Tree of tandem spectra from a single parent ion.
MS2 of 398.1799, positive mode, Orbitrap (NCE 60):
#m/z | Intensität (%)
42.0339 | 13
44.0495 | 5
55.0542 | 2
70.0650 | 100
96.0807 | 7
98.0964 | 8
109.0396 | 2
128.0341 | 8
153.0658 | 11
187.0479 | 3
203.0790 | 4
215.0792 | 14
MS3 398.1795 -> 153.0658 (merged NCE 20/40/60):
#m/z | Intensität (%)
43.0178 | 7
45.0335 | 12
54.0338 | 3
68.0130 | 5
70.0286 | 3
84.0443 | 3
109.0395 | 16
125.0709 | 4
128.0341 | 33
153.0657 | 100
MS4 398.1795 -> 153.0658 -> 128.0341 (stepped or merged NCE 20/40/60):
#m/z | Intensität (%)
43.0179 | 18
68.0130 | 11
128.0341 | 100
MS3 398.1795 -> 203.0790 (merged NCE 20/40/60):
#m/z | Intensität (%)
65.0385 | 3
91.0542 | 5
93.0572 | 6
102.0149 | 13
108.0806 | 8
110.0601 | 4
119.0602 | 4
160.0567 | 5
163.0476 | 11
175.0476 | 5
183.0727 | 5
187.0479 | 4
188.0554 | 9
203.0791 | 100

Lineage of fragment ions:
C18H23F3N5O2+ -(C11H14F3N3)-> C7H9N2O2+
C18H23F3N5O2+ -(C9H13N3O2)-> C9H10F3N2+
{"adduct": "[M+H]+", "formula": "C18H22F3N5O2", "smiles": "c12c(C3CCN(C)CC3)nc(C(F)(F)F)n1CCN(C(=O)c1ncc(C)o1)C2"}
